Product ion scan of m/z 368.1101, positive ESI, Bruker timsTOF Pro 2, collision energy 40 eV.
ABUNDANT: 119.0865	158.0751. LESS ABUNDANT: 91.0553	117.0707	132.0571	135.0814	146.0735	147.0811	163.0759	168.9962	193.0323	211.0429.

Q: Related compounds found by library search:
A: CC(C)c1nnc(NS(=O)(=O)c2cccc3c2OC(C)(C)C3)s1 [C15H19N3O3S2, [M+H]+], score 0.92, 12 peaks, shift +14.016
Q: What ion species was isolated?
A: [M+H]+
Q: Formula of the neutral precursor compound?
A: C16H21N3O3S2
Q: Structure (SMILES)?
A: CC1(C)Cc2cccc(S(=O)(=O)Nc3nnc(C(C)(C)C)s3)c2O1
Q: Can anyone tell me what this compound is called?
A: N-(5-tert-butyl-1,3,4-thiadiazol-2-yl)-2,2-dimethyl-2,3-dihydro-1-benzofuran-7-sulfonamide
